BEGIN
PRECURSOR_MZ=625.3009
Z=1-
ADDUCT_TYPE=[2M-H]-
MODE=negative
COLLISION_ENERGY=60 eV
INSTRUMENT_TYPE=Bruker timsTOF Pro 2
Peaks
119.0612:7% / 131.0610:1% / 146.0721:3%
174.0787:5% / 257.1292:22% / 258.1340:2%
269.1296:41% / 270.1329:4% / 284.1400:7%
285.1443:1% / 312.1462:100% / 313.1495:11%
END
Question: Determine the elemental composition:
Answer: C16H19N5O2
Question: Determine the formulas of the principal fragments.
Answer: 312.1462 C16H18N5O2-; 174.0787 C8H8N5-
Question: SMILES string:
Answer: c1(Cc2ccc(NC(=O)C3CC34CCOCC4)cc2)nnn[nH]1
